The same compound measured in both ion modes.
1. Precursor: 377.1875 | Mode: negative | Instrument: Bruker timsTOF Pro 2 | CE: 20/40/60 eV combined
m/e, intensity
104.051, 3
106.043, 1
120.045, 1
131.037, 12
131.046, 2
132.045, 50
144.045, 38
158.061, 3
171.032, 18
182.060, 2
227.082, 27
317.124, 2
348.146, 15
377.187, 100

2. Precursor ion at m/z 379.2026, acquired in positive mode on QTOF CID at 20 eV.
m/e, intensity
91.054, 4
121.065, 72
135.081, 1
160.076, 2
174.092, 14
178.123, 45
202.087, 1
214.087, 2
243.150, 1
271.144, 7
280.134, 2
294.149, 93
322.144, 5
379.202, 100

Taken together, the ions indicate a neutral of 378.1948 from 377.1875 as [M-H]-, 378.1953 from 379.2026 as [M+H]+.
{"formula": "C23H26N2O3", "fragments": "from the [M+H]+ precursor, 322.144 C20H20NO3+, 271.144 C16H19N2O2+, 178.123 C11H16NO+, 174.092 C11H12NO+, 121.065 C8H9O+", "smiles": "CCOc1cccc2[nH]cc(CC(=O)N(Cc3ccccc3OC)C3CC3)c12"}
